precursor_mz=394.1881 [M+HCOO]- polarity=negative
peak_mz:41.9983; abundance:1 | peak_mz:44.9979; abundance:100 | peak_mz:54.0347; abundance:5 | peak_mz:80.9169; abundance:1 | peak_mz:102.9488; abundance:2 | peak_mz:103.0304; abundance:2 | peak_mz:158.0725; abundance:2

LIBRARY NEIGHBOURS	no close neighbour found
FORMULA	C20H23N5O
PRECURSOR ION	C21H24N5O3-
FRAGMENTS	54.0347 C3H4N-
GROUPS	urea; benzene ring; pyridine; pyrazole
SMILES	Cn1nc(-c2cccnc2)cc1CNC(=O)NCCCc1ccccc1
INSTRUMENT	Orbitrap ID-X
COLLISION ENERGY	60% (normalized)
